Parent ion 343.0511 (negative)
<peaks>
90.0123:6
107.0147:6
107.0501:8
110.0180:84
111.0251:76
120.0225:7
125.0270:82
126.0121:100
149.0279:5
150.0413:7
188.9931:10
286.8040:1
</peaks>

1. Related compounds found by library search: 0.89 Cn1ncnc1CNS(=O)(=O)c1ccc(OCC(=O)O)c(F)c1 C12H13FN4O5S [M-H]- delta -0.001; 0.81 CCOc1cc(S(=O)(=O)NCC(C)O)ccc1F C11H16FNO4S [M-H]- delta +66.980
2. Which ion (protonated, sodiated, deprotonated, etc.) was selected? [M-H]-
3. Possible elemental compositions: C12H13FN4O5S (-2.0 ppm), C8H15F3O11 (+5.0 ppm), C8H14F5N2O5P (+6.8 ppm), C15H9FN4O5 (+7.8 ppm), C12H14Cl2N6O2 (+8.3 ppm); 119 CHNOPSFCl formulas within 10 ppm
4. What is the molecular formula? C12H13FN4O5S
5. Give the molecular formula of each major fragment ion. 111.0251 C6H4FO-, 107.0501 C7H7O-
6. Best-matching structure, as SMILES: Cn1nncc1CNS(=O)(=O)c1ccc(OCC(=O)O)c(F)c1
7. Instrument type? Bruker timsTOF Pro 2
8. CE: 60 eV
9. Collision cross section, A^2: 168.8
